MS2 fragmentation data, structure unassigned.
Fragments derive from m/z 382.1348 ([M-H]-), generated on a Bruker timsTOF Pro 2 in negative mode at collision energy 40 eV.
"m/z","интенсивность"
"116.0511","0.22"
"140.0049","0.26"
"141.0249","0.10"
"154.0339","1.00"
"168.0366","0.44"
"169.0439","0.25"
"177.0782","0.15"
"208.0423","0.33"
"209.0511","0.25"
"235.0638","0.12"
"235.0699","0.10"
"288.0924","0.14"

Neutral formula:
C19H21N5O2S
Which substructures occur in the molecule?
amide, aniline nitrogen, benzene ring, pyrimidine
Give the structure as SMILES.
CCCc1cc(=O)n2nc(NC(C)C(=O)N3Cc4ccccc4C3)sc2n1
